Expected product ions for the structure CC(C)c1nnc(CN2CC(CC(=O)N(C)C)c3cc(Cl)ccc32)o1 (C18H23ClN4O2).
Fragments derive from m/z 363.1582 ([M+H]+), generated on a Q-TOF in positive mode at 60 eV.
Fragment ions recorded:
+++ (> 30 %) at m/z 131.074 [C9H9N+] 143.074 [C10H9N+] 164.027 [C9H7ClN+] 166.043 [C9H9ClN+] 178.042 [C10H9ClN+].
++ (5–30 %) at m/z 72.046 [C3H6NO+] 115.055 [C9H7+] 128.050 [C9H6N+] 129.057 [C9H7N+] 130.066 [C9H8N+] 152.027 [C8H7ClN+] 170.061 [C11H8NO+] 177.034 206.037 [C11H9ClNO+].
+ (≤ 5 %) at m/z 142.066 [C10H8N+] 151.019.
Collision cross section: 184.7
